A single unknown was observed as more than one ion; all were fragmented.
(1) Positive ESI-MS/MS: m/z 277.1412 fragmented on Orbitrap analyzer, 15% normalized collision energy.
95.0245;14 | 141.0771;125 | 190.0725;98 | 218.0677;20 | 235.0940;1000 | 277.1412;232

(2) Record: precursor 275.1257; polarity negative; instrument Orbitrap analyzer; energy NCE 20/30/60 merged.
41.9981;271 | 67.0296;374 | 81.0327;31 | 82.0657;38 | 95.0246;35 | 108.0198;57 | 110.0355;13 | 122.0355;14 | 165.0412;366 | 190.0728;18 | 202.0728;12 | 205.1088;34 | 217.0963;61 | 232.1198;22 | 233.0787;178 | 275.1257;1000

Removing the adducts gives 276.1339 from 277.1412 as [M+H]+, 276.1330 from 275.1257 as [M-H]-.
1. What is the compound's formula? C12H16N6O2
2. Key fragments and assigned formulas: from the [M+H]+ precursor, 235.0940 C9H11N6O2+; 190.0725 C8H8N5O+; 141.0771 C5H9N4O+
3. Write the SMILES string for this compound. CC(C)n1nccc1C(=O)Nc1cnn(CC(N)=O)c1
